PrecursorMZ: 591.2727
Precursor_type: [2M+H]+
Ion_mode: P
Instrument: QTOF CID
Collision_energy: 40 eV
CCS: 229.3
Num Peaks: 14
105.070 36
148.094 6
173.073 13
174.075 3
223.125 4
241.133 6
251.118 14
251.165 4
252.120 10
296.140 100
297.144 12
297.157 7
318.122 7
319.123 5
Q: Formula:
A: C17H17N3O2
Q: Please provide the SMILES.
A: Cc1ccc(Cc2noc(-c3noc4c3CCCC4)n2)cc1
Q: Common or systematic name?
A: 3-{3-[(4-methylphenyl)methyl]-1,2,4-oxadiazol-5-yl}-4,5,6,7-tetrahydro-1,2-benzoxazole
